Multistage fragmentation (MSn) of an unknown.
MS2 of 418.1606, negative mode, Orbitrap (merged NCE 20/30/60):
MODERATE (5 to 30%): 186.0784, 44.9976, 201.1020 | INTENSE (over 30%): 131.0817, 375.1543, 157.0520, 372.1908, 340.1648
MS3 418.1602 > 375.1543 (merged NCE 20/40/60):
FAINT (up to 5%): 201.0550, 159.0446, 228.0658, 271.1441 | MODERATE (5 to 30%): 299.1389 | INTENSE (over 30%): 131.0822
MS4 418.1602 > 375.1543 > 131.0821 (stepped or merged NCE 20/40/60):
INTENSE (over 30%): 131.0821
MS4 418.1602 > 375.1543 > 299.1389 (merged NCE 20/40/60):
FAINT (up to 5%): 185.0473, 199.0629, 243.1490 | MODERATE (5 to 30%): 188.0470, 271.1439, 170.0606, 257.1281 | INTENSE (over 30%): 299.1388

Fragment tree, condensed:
C20H24N3O7- -(CHNO)-> C19H23N2O6- -(C14H12O4)-> C5H11N2O2-
C20H24N3O7- -(CHNO)-> C19H23N2O6- -(C2H4O3)-> C17H19N2O3-
- Ionized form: [M-H]-
- Composition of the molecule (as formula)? C20H25N3O7
- Structure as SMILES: COc1cc2oc(=O)cc(C)c2cc1CCC(=O)NC(CCCNC(N)=O)C(=O)O
- Substance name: EiM08-08815
